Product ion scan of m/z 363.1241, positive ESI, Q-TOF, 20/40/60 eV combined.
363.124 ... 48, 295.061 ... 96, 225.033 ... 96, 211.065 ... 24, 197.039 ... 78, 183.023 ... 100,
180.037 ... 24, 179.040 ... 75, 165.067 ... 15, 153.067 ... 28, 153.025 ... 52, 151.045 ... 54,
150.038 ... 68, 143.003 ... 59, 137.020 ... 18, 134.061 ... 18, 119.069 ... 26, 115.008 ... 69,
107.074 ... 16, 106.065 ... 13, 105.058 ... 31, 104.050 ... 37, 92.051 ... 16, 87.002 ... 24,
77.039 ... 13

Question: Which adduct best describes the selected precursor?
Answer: [M+H]+
Question: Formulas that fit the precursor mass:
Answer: C15H15F5N4O (+0.6 ppm), C9H24Cl2N8OS (-0.7 ppm), C23H22S2 (+1.5 ppm), C15H18N6O3S (+2.0 ppm), C10H18F4N6O2S (+5.6 ppm); 114 CHNOPSFCl formulas within 10 ppm
Question: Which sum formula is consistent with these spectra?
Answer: C15H18N6O3S
Question: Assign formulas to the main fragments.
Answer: 295.061 C10H11N6O3S+; 225.033 C9H9N2O3S+; 197.039 C8H9N2O2S+; 179.040 C7H7N4S+; 115.008 C2H3N4S+
Question: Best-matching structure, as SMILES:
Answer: Cc1ccc(NC(=O)CSc2nnnn2C2CCCC2)cc1[N+](=O)[O-]
